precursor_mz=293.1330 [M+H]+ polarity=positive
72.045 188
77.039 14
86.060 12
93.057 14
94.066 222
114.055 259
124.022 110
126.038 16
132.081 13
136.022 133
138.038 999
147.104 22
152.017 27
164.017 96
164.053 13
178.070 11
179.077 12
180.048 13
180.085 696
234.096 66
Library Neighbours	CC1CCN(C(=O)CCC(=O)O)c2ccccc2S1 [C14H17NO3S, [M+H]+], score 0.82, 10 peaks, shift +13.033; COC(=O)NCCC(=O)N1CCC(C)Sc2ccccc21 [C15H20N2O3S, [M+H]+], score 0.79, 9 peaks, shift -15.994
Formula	C15H20N2O2S
Fragments	180.085 C10H14NS+, 138.038 C7H8NS+, 114.055 C5H8NO2+
Smiles	CC(=O)NCCC(=O)N1CCC(C)Sc2ccccc21
Instrument	Bruker timsTOF Pro 2
Collision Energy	40 eV
